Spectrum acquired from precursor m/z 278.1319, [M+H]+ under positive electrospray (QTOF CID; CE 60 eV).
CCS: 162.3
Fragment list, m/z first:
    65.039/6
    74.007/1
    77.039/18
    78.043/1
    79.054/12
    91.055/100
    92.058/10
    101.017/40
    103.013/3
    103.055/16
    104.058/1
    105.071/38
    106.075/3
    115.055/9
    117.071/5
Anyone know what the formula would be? C14H19N3OS
Compound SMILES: Cc1nnc(CN(C)C(CCO)c2ccccc2)s1
